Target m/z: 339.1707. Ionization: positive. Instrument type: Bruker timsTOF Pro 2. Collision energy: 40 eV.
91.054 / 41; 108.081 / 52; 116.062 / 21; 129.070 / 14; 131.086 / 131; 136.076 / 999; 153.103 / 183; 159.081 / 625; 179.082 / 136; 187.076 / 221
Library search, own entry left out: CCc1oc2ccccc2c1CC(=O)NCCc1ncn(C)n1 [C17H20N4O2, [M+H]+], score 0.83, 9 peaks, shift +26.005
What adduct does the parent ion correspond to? [M+H]+
So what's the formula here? C20H22N2O3
Peak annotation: 187.076 C12H11O2+; 179.082 C9H11N2O2+; 159.081 C11H11O+; 153.103 C8H13N2O+; 136.076 C8H10NO+
What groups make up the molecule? amide; benzene ring; pyridine; furan
Give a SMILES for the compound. Cc1cc2occ(CC(=O)NCc3[nH]cc(C)c(=O)c3C)c2cc1C
